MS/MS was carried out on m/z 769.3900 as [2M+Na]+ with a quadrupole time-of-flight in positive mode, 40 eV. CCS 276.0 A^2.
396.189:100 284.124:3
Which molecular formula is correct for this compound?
C20H27N3O4
Which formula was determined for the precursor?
C40H54N6NaO8+
